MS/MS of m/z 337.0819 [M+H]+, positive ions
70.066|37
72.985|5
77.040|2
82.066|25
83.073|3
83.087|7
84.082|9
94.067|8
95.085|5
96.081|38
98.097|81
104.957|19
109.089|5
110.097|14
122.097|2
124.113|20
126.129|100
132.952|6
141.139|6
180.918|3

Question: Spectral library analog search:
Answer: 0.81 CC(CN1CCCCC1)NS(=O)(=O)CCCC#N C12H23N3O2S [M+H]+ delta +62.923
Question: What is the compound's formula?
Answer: C13H21ClN2O2S2
Question: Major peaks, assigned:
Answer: 126.129 C8H16N+; 98.097 C6H12N+; 96.081 C6H10N+; 82.066 C5H8N+; 70.066 C4H8N+
Question: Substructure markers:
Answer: 84.082 = tetrahydropyridinium (piperidine type)
Question: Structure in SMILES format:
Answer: CC(C1CCN(C)CC1)N(C)S(=O)(=O)c1ccc(Cl)s1
Question: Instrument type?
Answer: Bruker timsTOF Pro 2
Question: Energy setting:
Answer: 60 eV
